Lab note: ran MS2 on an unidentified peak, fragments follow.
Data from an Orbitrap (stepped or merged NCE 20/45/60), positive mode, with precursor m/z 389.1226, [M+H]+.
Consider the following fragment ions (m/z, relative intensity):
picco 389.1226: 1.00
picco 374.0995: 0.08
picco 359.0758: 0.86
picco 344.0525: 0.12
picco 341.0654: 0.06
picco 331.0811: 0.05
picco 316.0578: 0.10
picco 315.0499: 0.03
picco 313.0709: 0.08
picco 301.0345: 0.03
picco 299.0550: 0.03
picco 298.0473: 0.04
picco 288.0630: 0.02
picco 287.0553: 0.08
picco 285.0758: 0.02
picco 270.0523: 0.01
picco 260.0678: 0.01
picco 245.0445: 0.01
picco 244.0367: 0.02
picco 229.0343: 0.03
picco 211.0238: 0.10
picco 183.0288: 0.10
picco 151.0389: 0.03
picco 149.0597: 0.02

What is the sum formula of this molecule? C20H20O8. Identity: 3'-Demethylnobiletin. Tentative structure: COc1ccc(-c2cc(=O)c3c(OC)c(OC)c(OC)c(OC)c3o2)cc1O.
